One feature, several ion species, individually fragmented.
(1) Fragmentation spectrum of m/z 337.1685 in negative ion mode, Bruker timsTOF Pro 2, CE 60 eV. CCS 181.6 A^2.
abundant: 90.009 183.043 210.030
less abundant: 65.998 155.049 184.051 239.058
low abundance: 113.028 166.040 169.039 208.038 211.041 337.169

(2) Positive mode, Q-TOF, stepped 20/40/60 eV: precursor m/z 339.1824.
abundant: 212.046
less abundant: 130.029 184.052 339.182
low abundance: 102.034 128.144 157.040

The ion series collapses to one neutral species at 338.1758 from 337.1685 as [M-H]-, 338.1751 from 339.1824 as [M+H]+.
1. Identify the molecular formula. C19H22N4O2
2. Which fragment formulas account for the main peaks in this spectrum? from the [M+H]+ precursor, 212.046 C11H6N3O2+, 184.052 C10H6N3O+, 128.144 C8H18N+
3. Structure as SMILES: CCC1CCCN(C(=O)c2c[nH]n3c2nc(=O)c2ccccc23)CC1
4. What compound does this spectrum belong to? 3-(4-ethylazepane-1-carbonyl)-1H,5H-pyrazolo[1,5-a]quinazolin-5-one
